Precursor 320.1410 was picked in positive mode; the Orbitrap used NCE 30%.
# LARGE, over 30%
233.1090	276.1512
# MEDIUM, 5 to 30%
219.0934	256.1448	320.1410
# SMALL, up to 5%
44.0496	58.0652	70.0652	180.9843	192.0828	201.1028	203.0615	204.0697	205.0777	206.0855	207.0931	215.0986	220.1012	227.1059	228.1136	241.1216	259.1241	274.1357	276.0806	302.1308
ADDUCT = [M+H]+
FORMULA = C16H18FN3O3
FRAGMENTS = 276.1512 C15H19FN3O+; 274.1357 C15H17FN3O+; 256.1448 C15H18N3O+; 233.1090 C13H14FN2O+; 219.0934 C12H12FN2O+; 205.0777 C11H10FN2O+; 70.0652 C4H8N+; 44.0496 C2H6N+
NEUTRAL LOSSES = CO2 (carbon dioxide) to 276.1512, CH2O2 (formic acid (or H2O + CO)) to 274.1357
RDBE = 9
CLASS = Organoheterocyclic compounds > Quinolines and derivatives > Quinoline carboxylic acids
SMILES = N1(c2cc3c(cc2F)c(=O)c(C(=O)O)cn3CC)CCNCC1
NAME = norfloxacin
